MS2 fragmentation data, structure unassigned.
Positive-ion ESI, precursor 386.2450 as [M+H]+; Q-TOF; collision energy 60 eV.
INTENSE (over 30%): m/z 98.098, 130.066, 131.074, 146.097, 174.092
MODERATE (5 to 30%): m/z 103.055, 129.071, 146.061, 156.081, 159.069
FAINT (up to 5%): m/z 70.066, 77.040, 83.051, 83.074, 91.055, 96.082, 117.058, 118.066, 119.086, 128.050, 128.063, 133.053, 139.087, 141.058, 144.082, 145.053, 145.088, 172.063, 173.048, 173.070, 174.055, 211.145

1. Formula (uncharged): C22H31N3O3
2. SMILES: C(C1CCOC1)N1CCC(NC(=O)Cc2c[nH]c3cccc(OCC)c23)CC1
3. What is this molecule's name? 2-(4-ethoxy-1H-indol-3-yl)-N-{1-[(oxolan-3-yl)methyl]piperidin-4-yl}acetamide
